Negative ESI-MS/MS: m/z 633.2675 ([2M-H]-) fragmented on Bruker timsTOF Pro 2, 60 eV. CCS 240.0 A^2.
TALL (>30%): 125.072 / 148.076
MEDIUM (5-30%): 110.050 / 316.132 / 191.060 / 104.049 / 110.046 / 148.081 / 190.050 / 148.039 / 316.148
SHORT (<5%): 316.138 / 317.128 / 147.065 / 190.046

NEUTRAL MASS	317.1376
FORMULA	C16H19N3O4
SMILES	Cc1nn(C)c(C)c1OCC(=O)NCc1cccc(C(=O)O)c1
